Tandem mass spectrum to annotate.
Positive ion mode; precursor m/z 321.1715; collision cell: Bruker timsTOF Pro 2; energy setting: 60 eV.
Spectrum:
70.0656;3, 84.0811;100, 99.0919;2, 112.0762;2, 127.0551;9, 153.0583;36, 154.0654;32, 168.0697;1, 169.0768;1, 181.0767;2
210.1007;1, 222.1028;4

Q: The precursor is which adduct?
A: [M+H]+
Q: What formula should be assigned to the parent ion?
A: C19H21N4O+
Q: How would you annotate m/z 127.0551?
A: C10H7+
Q: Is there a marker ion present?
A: 70.0656 = pyrrolinium (proline/pyrrolidine immonium)
Q: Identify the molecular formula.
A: C19H20N4O
Q: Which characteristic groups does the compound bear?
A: amide; benzene ring; pyrrolidine
Q: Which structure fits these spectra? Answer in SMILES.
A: Cc1nc(-c2ccc3ccccc3c2)n(CC(=O)N2CCCC2)n1
